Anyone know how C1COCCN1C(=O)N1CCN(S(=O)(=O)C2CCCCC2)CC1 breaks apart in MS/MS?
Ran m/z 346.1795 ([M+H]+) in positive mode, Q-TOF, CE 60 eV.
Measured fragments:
68.0501   4; 70.0292   100; 70.0655   10; 71.0606   9; 83.0606   9; 83.0858   28; 85.0761   10; 88.0752   2; 112.0646   4; 113.0718   33; 114.0553   60
CCS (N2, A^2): 177.2
